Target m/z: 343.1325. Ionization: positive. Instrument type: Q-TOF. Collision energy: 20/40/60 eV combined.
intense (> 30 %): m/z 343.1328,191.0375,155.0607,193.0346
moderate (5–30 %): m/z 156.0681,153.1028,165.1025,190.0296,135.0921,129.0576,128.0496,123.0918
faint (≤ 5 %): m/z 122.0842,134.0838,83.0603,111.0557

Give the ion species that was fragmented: [M+H]+. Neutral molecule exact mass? 342.1247. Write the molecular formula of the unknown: C18H19ClN4O. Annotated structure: Cn1ccnc1C1OCCC1CNc1ccnc2c(Cl)cccc12.
